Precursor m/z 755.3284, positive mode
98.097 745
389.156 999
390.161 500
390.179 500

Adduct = [2M+Na]+
Formula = C20H22N4O3
Rdbe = 12
Smiles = CN1CCC(N(Cc2ccco2)C(=O)c2n[nH]c3ccccc3c2=O)CC1
Instrument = Bruker timsTOF Pro 2
Collision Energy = 60 eV
Ccs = 278.1
